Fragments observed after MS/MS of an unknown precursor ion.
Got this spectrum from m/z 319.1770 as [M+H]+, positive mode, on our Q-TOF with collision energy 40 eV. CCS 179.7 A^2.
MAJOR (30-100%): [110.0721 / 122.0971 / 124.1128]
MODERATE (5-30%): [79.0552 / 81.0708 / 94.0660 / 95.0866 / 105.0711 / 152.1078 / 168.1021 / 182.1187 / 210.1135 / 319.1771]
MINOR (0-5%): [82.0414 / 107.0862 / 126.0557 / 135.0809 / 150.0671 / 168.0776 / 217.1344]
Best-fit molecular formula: C16H22N4O3. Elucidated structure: O=C(O)C1CC2CCCCC2N1C(=O)Cn1cc(C2CC2)nn1.
